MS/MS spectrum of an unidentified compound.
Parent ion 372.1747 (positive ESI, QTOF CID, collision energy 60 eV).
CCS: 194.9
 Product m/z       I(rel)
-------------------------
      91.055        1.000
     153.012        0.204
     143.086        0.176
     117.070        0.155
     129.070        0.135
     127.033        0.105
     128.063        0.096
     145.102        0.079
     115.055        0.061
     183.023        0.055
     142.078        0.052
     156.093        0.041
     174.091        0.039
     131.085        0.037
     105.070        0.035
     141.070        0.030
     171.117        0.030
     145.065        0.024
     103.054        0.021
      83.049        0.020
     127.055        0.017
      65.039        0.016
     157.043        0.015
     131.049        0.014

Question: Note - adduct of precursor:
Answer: [M+H]+
Question: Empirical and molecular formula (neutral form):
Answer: C20H25N3O2S
Question: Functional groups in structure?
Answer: urea, benzene ring, pyrrolidine, thiazole
Question: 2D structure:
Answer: CC(C)C1C(c2ccccc2)CCN1C(=O)Nc1nc2c(s1)COCC2
